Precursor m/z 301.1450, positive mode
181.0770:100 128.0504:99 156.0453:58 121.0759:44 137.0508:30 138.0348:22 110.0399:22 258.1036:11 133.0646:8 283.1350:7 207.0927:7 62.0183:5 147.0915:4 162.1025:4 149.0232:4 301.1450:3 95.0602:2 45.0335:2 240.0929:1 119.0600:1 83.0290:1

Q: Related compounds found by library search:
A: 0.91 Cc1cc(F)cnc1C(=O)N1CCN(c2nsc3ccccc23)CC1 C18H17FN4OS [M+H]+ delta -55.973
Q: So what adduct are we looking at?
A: [M+H]+
Q: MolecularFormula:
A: C16H17FN4O
Q: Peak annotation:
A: 181.0770 C9H10FN2O+; 137.0508 C7H6FN2+; 121.0759 C7H9N2+
Q: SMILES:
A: Cc1nc(C(=O)N2CCN(c3ccccn3)CC2)ccc1F
Q: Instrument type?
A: Orbitrap ID-X
Q: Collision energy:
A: NCE 45%
